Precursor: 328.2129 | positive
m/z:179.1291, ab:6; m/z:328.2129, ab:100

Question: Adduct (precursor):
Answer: [M+H]+
Question: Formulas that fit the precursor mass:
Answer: C18H25N5O (-0.9 ppm), C10H27ClFN9 (-1.8 ppm), C15H26FN5O2 (-4.4 ppm); 9 CHNOPSFCl formulas within 5 ppm
Question: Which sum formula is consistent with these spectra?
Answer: C18H25N5O
Question: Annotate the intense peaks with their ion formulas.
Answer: 179.1291 C9H15N4+
Question: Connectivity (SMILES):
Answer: c1cc(CNC(=O)CN2CCN(c3nccn3C)CC2)ccc1C
Question: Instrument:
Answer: Orbitrap ID-X
Question: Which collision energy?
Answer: NCE 20%
